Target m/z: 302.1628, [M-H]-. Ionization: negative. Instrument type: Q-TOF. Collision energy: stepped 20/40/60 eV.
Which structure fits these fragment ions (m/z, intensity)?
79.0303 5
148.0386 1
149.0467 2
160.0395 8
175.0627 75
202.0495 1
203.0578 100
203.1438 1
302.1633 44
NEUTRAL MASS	303.1695
PRECURSOR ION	C15H20N5O2-
FORMULA	C15H21N5O2
GROUPS	amide; pyrazole; pyrimidine
SMILES	CCN(C(=O)CCc1nc2c(cnn2C)c(=O)[nH]1)C1CCC1
